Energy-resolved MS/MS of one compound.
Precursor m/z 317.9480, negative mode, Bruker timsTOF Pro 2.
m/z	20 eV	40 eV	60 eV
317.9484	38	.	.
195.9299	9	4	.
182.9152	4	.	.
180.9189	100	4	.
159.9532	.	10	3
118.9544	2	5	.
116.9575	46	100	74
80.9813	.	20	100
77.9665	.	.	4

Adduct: [M-H]-
Fragments: 180.9189 C4H2ClO2S2-; 159.9532 C4H2NO2S2-; 116.9575 C4H2ClS-
Formula: C8H8ClF2NO4S2
Smiles: O=C(O)C(CC(F)F)NS(=O)(=O)c1ccc(Cl)s1
Name: 2-(5-chlorothiophene-2-sulfonamido)-4,4-difluorobutanoic acid
